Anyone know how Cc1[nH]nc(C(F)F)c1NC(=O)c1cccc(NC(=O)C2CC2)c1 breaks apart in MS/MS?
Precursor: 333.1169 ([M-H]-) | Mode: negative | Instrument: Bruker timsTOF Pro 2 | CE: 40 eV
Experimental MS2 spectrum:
293.1047 184 C16H13N4O2-
275.0945 21 C13H12FN4O2-
252.0654 37
225.0773 658 C12H9N4O-
224.0698 91
200.0718 999
197.0837 26 C11H9N4-
134.0362 35 C6H4N3O-
132.0454 87 C8H6NO-
128.0381 29 C8H4N2-
CCS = 189.5
